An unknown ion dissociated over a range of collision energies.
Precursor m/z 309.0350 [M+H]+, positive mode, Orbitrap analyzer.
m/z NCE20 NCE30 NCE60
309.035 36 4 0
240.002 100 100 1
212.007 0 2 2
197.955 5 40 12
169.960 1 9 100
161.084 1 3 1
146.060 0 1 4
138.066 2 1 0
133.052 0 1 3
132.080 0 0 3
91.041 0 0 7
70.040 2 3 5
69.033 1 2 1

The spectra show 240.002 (C10H11BrNO+) as the strongest signal at low energy, with 169.960 (C6H5BrN+) taking its place at high energy.
Q: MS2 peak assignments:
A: 240.002 C10H11BrNO+, 197.955 C7H5BrNO+, 169.960 C6H5BrN+
Q: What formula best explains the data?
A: C12H13BrN4O
Q: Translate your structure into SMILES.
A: CC(Cn1cncn1)C(=O)Nc1ccc(Br)cc1
